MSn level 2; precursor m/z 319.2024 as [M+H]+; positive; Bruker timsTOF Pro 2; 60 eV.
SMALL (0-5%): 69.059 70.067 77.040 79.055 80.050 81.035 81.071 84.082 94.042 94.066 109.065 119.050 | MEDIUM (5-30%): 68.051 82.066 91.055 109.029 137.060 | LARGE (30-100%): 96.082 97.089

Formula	C18H26N2O3
Smiles	C1CC(C(=O)NC2CC2)N(CCOc2ccc(OCC)cc2)C1
